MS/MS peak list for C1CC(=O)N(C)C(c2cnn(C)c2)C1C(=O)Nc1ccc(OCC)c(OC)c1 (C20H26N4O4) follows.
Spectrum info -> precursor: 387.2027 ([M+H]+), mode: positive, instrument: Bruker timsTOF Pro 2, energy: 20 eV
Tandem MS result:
tall [>30%]: m/z 220.1086 274.1080 356.1610
medium [5-30%]: m/z 178.0981 232.0970 312.1355
